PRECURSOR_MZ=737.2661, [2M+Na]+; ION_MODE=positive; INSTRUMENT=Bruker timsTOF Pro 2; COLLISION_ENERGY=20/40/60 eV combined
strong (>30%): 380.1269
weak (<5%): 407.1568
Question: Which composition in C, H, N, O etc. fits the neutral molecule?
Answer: C20H20FNO4
Question: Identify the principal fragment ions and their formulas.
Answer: 380.1269 C20H20FNNaO4+
